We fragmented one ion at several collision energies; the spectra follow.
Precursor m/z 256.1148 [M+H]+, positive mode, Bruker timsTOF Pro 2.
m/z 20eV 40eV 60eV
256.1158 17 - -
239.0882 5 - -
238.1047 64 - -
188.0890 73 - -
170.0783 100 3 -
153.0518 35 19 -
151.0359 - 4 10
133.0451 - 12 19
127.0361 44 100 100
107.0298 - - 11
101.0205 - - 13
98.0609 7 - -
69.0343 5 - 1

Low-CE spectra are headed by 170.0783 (C9H10F2N+); high-CE spectra are headed by 127.0361 (C7H5F2+).
- Fragment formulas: 238.1047 C13H14F2NO+; 188.0890 C9H12F2NO+; 170.0783 C9H10F2N+; 153.0518 C9H7F2+; 133.0451 C9H6F+; 127.0361 C7H5F2+
- What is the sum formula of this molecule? C13H15F2NO2
- What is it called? N-[3-(2,4-difluorophenyl)-2-hydroxypropyl]cyclopropanecarboxamide
- Structure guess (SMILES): O=C(NCC(O)Cc1ccc(F)cc1F)C1CC1
